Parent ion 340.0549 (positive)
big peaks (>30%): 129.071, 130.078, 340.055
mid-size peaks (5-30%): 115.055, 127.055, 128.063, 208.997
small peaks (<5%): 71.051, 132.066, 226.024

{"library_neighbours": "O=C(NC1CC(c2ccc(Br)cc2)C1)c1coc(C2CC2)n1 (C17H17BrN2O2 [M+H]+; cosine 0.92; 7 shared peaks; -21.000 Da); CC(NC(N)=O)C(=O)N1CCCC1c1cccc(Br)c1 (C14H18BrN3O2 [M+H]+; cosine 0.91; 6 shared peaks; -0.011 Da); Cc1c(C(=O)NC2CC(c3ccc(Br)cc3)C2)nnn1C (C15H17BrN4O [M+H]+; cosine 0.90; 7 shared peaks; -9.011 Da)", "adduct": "[M+H]+", "neutral_mass": "339.0470", "formula": "C15H18BrNO3", "smiles": "C1OCCC1(O)C(=O)NC1CC(c2ccc(Br)cc2)C1", "instrument": "Bruker timsTOF Pro 2", "collision_energy": "20/40/60 eV combined", "ccs": "179.8"}
